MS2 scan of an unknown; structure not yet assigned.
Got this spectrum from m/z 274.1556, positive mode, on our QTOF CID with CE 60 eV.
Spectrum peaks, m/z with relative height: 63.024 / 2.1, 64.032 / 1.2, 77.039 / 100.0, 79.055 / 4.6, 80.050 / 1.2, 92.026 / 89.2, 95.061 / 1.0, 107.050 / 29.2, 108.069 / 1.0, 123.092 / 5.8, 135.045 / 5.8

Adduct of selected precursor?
[M+H]+
Predicted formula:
C15H19N3O2
Proposed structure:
COc1cccc(C(=O)NCCc2cc(C)n(C)n2)c1
What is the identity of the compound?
N-[2-(1,5-dimethyl-1H-pyrazol-3-yl)ethyl]-3-methoxybenzamide
